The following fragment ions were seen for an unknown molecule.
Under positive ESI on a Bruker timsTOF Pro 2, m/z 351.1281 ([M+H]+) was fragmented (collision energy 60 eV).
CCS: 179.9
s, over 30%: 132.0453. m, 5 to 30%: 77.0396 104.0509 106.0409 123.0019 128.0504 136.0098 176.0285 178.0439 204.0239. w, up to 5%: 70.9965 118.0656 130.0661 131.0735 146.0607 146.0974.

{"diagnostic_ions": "77.0396 = phenyl", "formula": "C19H18N4OS", "groups": "amide; benzene ring; thiazole; pyrimidine", "smiles": "Cc1nc(-c2ncccn2)sc1C(=O)N1CCCCc2ccccc21", "name": "1-[4-methyl-2-(pyrimidin-2-yl)-1,3-thiazole-5-carbonyl]-2,3,4,5-tetrahydro-1H-1-benzazepine"}
